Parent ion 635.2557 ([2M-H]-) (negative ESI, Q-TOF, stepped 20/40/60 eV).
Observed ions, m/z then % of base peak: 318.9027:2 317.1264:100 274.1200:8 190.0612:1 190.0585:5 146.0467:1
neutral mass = 318.1328
formula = C15H18N4O4
fragments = 274.1200 C14H16N3O3-
smiles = [nH]1c(=O)c2cc(C(=O)NCC3CCOC3)cnc2n(CC)c1=O
